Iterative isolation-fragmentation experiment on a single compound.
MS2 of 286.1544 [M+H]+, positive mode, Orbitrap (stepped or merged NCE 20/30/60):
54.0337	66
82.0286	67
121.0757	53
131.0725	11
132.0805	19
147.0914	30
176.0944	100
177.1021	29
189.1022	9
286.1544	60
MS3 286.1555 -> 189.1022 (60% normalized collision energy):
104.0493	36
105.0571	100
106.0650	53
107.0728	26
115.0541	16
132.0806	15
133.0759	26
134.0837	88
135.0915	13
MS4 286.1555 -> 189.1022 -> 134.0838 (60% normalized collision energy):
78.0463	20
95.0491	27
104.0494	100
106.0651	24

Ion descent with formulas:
C16H20N3O2+ -(C5H7NO)-> C11H13N2O+ -(C3H3O)-> C8H10N2+
{"formula": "C16H19N3O2", "name": "7-{[(3-ethyl-1,2-oxazol-4-yl)methyl]amino}-2,3,4,5-tetrahydro-1H-1-benzazepin-2-one", "smiles": "CCc1nocc1CNc1ccc2c(c1)CCCC(=O)N2"}
